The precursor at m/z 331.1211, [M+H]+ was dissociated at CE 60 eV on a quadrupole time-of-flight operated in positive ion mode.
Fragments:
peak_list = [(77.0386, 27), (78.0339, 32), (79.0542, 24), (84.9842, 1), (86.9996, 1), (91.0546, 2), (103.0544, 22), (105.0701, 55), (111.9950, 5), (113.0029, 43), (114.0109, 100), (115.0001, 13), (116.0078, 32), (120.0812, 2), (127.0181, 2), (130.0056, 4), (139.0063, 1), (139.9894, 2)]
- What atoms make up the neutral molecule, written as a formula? C18H19ClN2O2
- Connectivity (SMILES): O=C(c1ccncc1Cl)N(CCc1ccccc1)C1CCOC1
- Identify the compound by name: 3-chloro-N-(oxolan-3-yl)-N-(2-phenylethyl)pyridine-4-carboxamide
